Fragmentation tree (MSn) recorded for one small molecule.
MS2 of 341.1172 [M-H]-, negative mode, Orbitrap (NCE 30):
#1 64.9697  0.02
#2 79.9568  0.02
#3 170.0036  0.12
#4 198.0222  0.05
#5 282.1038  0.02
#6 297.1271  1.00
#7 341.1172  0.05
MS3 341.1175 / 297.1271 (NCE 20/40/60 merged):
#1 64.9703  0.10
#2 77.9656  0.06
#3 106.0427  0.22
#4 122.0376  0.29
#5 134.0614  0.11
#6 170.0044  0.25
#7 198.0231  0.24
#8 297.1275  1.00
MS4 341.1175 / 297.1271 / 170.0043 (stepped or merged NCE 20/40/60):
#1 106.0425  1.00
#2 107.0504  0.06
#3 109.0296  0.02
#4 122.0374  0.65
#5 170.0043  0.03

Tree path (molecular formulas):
C15H21N2O5S-, minus CO2 gives C14H21N2O3S-, minus C7H15N2 gives C7H6O3S-
{"formula": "C15H22N2O5S", "smiles": "COc1ccc(S(=O)(=O)N2CCCN(CC(=O)O)CC2)cc1C"}
